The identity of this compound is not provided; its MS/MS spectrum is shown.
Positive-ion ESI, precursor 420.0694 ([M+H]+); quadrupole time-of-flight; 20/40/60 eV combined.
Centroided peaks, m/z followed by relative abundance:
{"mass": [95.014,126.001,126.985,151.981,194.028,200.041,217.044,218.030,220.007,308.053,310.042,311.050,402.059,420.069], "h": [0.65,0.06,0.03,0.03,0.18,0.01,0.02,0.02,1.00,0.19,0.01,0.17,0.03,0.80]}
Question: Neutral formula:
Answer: C18H17N3O5S2
Question: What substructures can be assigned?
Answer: amide; sulfonamide; benzene ring; furan; thiophene
Question: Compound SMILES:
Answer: CN(C)S(=O)(=O)c1cccc(NC(=O)c2ccc(NC(=O)c3ccco3)s2)c1
